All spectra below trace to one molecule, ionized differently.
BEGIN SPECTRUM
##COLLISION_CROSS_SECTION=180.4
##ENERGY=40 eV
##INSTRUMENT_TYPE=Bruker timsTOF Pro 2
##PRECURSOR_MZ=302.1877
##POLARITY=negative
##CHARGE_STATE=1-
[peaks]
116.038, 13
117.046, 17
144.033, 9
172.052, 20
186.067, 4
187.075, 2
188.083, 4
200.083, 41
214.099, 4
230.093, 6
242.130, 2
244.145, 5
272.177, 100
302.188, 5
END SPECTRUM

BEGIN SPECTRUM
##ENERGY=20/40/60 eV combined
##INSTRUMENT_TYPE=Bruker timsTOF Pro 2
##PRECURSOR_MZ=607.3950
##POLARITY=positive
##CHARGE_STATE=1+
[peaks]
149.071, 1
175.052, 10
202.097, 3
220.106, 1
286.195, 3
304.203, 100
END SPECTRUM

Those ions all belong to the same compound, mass 303.1950 from 302.1877 as [M-H]-; 303.1939 from 607.3950 as [2M+H]+.
Give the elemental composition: C17H25N3O2. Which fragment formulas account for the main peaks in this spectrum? from the [M-H]- precursor, 272.177 C16H22N3O-; 200.083 C11H10N3O-; 172.052 C9H6N3O-; 117.046 C7H5N2-; 116.038 C7H4N2-. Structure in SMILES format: CCC(CC)CN(CC)C(=O)c1ccc2[nH]c(CO)nc2c1.
